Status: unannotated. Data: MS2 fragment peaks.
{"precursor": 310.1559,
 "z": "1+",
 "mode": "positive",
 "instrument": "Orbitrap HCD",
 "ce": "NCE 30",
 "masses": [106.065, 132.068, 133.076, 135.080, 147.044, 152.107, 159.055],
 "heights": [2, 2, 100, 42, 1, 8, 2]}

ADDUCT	[M+H]+
NEUTRAL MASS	309.1477
FORMULA	C18H19N3O2
GROUPS	methoxy; urea; benzene ring; indole
SMILES	COc1cccc(CCNC(=O)Nc2c[nH]c3ccccc23)c1
